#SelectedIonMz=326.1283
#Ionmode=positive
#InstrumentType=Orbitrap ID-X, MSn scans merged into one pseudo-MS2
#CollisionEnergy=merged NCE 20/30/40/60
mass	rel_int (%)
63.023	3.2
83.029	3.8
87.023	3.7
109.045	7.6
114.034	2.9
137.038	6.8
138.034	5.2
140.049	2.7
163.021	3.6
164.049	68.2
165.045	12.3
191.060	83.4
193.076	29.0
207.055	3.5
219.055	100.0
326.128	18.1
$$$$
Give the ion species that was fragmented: [M+H]+. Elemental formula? C21H15N3O. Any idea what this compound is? 1-cyano-N-(2-methylphenyl)pyrrolo[2,1-a]isoquinoline-3-carboxamide. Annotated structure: c1(NC(=O)c2cc(C#N)c3c4ccccc4ccn23)ccccc1C.
